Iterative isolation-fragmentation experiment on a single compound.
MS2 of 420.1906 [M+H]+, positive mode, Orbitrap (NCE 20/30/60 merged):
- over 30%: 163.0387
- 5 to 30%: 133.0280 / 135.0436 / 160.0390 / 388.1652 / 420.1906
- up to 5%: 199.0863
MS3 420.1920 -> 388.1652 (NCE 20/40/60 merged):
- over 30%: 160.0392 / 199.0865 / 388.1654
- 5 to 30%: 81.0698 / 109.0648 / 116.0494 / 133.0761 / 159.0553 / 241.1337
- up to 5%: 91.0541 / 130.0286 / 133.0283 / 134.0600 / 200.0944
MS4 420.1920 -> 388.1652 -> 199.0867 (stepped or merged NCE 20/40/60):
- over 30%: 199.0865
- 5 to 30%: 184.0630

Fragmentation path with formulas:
C24H26N3O4+ -(CH4O)-> C23H22N3O3+ -(C11H11NO2)-> C12H11N2O+
Neutral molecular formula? C24H25N3O4. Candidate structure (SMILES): O(C)C(=O)c1ccccc1C(=O)N1CCCC(Cc2nc(-c3ccccc3C)no2)C1.
